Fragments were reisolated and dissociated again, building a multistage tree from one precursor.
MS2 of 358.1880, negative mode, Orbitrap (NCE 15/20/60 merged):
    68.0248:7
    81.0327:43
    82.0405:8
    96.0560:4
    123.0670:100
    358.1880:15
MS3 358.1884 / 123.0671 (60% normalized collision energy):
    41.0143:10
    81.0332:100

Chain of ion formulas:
C18H24N5O3-, minus C13H17NO3 gives C5H7N4-
{"adduct": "[M-H]-", "formula": "C18H25N5O3", "smiles": "n1ncn2c1CN(C(=O)NCC(C)Cc1ccc(OC)c(OC)c1)CC2"}
